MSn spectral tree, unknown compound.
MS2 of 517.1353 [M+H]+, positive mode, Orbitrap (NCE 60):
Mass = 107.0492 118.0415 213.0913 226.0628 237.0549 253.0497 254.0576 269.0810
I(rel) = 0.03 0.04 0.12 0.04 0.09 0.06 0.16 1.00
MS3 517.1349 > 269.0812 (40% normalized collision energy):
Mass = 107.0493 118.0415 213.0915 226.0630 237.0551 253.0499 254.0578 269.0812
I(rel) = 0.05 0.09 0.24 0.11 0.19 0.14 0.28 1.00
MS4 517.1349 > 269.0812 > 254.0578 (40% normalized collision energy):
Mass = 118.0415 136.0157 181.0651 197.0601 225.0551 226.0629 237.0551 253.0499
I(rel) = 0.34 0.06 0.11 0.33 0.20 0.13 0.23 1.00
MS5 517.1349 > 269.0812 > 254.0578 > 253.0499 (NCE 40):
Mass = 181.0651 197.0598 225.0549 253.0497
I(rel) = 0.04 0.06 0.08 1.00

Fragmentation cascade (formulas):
C25H25O12+ -(C9H12O8)-> C16H13O4+ -(CH3)-> C15H10O4+ -(H)-> C15H9O4+
Q: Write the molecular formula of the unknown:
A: C25H24O12
Q: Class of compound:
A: Isoflavonoid O-glycosides
Q: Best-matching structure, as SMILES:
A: c1cc2c(=O)c(-c3ccc(OC)cc3)coc2cc1OC1OC(COC(=O)CC(=O)O)C(O)C(O)C1O
